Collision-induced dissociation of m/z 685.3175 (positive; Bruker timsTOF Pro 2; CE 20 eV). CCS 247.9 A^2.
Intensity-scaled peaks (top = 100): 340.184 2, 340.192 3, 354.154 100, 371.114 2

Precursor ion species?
[2M+Na]+
What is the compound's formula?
C16H21N5O3
